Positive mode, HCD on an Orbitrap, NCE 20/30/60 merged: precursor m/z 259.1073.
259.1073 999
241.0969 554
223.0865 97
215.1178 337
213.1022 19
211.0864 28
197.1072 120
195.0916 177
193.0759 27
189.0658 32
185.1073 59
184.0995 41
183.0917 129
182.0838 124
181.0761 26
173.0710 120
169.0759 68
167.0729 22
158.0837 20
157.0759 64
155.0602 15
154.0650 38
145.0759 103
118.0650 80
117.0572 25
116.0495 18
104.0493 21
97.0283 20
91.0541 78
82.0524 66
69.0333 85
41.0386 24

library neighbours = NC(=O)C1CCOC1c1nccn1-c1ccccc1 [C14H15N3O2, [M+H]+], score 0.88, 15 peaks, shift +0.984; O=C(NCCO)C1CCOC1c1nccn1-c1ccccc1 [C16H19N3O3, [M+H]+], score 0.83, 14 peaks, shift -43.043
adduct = [M+H]+
neutral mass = 258.1004
candidate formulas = C14H14N2O3 (-1.6 ppm), C8H15N6O2P (+2.4 ppm), C7H14N8OS (-4.3 ppm); 11 CHNOPSFCl formulas within 5 ppm
formula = C14H14N2O3
groups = carboxylic acid, benzene ring, imidazole
smiles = c1ccccc1-n1ccnc1C1OCCC1C(=O)O
